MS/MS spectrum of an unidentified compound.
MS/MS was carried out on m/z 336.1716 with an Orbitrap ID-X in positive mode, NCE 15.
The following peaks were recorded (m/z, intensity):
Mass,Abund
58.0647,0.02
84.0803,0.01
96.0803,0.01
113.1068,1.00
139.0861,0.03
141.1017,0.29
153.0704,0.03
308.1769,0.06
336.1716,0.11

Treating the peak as [M+H]+ leaves a neutral of 336.1716 - 1.0073 = 335.1643 Da.
21 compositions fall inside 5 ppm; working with C17H22FN3O3 (-0.6 ppm; RDBE 8).
Here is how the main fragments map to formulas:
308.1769 C16H23FN3O2+, loss of carbon monoxide (CO)
141.1017 C7H13N2O+, loss of C10H10FNO2
113.1068 C6H13N2+, loss of C11H10FNO3
For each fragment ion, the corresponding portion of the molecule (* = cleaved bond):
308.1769 *CN(CCN(*)C1CC1)C(=O)NCCc1ccc(OC)c(F)c1
141.1017 *N1CCN(C2CC2)C(=O)C1
Hence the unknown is COc1ccc(CCNC(=O)N2CCN(C3CC3)C(=O)C2)cc1F, corresponding to C17H22FN3O3.
